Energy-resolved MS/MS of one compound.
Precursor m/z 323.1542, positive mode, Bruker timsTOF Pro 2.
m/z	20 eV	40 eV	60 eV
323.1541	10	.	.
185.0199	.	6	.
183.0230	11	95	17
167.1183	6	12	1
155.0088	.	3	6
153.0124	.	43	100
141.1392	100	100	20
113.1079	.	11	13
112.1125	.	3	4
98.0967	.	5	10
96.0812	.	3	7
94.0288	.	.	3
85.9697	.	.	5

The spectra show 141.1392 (C8H17N2+) as the strongest signal at low energy, with 153.0124 (C6H5N2OS+) taking its place at high energy.
Q: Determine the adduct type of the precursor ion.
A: [M+H]+
Q: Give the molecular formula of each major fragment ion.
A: 167.1183 C9H15N2O+; 153.0124 C6H5N2OS+; 141.1392 C8H17N2+; 113.1079 C6H13N2+; 98.0967 C6H12N+
Q: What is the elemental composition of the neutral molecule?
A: C15H22N4O2S
Q: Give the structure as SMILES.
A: CN1C2CCC1CN(C(=O)Nc1nc3c(s1)COCC3)CC2
